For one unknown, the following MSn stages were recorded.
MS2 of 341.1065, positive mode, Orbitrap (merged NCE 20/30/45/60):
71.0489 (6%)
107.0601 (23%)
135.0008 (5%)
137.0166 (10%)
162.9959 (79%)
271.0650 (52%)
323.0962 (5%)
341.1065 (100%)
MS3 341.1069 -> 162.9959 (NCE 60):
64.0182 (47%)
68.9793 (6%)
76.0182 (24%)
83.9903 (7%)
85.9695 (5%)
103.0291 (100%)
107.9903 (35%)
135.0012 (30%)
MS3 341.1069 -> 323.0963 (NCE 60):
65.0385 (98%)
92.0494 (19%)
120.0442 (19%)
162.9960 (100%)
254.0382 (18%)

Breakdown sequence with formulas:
C17H17N4O2S+ -(C10H14N2O)-> C7H3N2OS+
C17H17N4O2S+ -(H2O)-> C17H15N4OS+
Ion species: [M+H]+
Q: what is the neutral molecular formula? C17H16N4O2S
Assigned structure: CCCC(=O)Nc1ccc(NC(=O)c2ccc3nsnc3c2)cc1
